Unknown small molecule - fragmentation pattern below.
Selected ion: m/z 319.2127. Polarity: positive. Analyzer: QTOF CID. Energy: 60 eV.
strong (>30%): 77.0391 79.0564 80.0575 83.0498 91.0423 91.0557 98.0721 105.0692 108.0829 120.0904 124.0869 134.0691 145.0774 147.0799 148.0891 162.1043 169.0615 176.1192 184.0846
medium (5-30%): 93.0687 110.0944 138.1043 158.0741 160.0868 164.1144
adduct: [M+H]+
formula: C17H26N4O2
groups: amide, alcohol
name: 2-cyclobutylidene-N-{[(1R,2R,4S)-4-(5-ethyl-4H-1,2,4-triazol-3-yl)-2-hydroxycyclopentyl]methyl}propanamide
smiles: CCc1nnc(C2CC(O)C(CNC(=O)C(C)=C3CCC3)C2)[nH]1
